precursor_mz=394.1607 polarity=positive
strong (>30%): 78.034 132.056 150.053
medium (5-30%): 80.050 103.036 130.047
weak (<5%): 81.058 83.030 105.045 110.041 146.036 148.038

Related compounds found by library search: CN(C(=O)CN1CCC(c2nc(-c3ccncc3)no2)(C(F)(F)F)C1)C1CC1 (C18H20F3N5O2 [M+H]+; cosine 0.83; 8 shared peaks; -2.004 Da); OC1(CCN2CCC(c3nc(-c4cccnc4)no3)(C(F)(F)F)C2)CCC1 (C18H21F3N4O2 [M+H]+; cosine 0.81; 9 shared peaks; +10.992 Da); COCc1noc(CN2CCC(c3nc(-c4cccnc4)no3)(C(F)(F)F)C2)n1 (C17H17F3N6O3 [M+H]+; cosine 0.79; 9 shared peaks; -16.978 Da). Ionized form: [M+H]+. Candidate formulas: C17H18F3N7O (+2.4 ppm), C17H26F3N3S2 (+3.6 ppm), C27H23NS (-4.3 ppm); 114 CHNOPSFCl formulas within 10 ppm. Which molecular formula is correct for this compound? C17H18F3N7O. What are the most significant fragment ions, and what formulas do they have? 150.053 C6H7F3N+, 132.056 C7H6N3+, 130.047 C6H6F2N+. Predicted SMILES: CCn1ncnc1CN1CCC(c2nc(-c3ccccn3)no2)(C(F)(F)F)C1. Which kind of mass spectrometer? Bruker timsTOF Pro 2. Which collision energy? 60 eV. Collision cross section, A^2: 181.8.
